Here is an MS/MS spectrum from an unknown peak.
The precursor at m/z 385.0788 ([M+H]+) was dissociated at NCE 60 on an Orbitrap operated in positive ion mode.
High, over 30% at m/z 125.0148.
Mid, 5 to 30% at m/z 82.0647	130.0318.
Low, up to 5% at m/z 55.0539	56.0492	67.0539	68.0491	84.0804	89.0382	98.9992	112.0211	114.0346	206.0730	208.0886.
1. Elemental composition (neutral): C17H18ClFN2O3S
2. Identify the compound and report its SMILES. O=S(=O)(Cc1cccc(Cl)c1)N1CCC(COc2ccc(F)cn2)C1
3. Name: 2-({1-[(3-chlorophenyl)methanesulfonyl]pyrrolidin-3-yl}methoxy)-5-fluoropyridine
